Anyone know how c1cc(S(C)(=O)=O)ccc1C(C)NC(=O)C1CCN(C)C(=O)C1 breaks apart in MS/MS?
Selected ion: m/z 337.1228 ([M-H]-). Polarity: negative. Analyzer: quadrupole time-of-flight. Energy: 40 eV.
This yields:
138.0568/0.06 139.9937/0.03 155.0169/0.11 259.1098/1.00 307.0755/0.02
322.0986/0.04 337.1213/0.03
